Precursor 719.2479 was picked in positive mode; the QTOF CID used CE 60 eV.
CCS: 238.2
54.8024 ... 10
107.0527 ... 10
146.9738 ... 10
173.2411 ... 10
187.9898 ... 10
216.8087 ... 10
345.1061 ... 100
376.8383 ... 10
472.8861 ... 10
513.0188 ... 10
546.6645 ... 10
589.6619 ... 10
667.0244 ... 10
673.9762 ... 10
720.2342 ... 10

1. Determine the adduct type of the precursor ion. [2M+Na]+
2. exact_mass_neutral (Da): 348.1297
3. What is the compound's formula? C15H19F3N2O4
4. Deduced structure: COCc1ccc(C(=O)NC2CCC(C(F)(F)F)N(C(C)=O)C2)o1
